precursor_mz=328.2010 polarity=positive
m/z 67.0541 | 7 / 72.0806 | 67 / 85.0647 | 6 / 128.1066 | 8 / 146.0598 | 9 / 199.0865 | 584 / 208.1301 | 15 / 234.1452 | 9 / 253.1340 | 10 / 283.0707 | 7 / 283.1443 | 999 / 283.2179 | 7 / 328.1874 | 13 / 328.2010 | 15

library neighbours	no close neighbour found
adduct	[M+H]+
candidate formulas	C11H29N5O4S (-0.9 ppm), C19H25N3O2 (-2.9 ppm), C12H30FN5S2 (+3.2 ppm); 13 CHNOPSFCl formulas within 5 ppm
formula	C19H25N3O2
groups	amide, tertiary amine, benzene ring, pyridine
smiles	CN(C)CCN(C(=O)c1ccc2ccccc2n1)C1CCOCC1
instrument	Orbitrap ID-X
collision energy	30% (normalized)
